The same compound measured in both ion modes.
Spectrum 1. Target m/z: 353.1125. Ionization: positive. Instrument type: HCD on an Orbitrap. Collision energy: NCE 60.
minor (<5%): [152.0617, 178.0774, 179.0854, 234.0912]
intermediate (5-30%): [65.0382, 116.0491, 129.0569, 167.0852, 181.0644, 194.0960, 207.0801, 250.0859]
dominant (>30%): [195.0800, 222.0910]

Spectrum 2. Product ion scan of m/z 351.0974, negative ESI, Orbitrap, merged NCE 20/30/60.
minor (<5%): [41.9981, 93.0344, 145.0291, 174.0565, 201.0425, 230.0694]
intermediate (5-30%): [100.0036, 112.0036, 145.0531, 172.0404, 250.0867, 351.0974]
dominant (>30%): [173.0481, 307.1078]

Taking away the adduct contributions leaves 352.1052 from 353.1125 as [M+H]+, 352.1047 from 351.0974 as [M-H]-.
{"formula": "C19H16N2O5", "fragments": "from the [M+H]+ precursor, 250.0859 C16H12NO2+; 222.0910 C15H12NO+; 194.0960 C14H12N+; 129.0569 C9H7N+; 65.0382 C5H5+", "class": "Organic acids and derivatives > Carboxylic acids and derivatives > Amino acids, peptides, and analogues", "name": "Roxadustat", "smiles": "Cc1nc(C(=O)NCC(=O)O)c(O)c2ccc(Oc3ccccc3)cc12"}
